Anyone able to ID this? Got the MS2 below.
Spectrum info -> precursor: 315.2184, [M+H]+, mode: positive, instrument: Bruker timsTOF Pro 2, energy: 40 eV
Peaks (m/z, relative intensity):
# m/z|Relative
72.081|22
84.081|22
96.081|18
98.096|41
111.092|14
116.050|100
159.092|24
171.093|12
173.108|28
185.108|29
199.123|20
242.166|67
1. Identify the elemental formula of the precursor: C18H27N4O+
2. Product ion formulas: 242.166 C15H20N3+; 116.050 C8H6N+; 98.096 C6H12N+
3. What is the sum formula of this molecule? C18H26N4O
4. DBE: 8
5. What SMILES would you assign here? O=C(C(C)N1CCCN(Cc2ccc(C#N)cc2)CC1)N(C)C
6. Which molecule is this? 2-{4-[(4-cyanophenyl)methyl]-1,4-diazepan-1-yl}-N,N-dimethylpropanamide
